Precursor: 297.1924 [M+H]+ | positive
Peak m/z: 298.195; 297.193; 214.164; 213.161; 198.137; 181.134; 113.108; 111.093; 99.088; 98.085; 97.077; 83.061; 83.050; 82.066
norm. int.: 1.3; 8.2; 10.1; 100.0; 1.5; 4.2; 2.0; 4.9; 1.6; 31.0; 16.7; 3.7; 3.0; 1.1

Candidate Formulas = C14H24N4O3 (+1.0 ppm), C12H29N2O4P (-4.6 ppm), C12H21FN8 (-7.4 ppm), C14H24F4N2 (-8.2 ppm), C12H23F3N4O (+9.2 ppm); 12 CHNOPSFCl formulas within 10 ppm
Formula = C14H24N4O3
Fragments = 213.161 C11H21N2O2+; 98.085 C5H10N2+; 97.077 C5H9N2+
Smiles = COC1(CN2CCN(C)C(c3nc(C)no3)C2)CCOC1
Instrument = Bruker timsTOF Pro 2
Collision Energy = stepped 20/40/60 eV
Ccs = 163.5
